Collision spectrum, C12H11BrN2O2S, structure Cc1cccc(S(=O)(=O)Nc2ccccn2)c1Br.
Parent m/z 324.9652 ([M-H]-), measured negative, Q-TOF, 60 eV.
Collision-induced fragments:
mz 78.9182; intensity 100; ion Br-
mz 91.0292; intensity 52; ion C5H3N2-
mz 93.0442; intensity 12; ion C5H5N2-
Ion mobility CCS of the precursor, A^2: 262.7
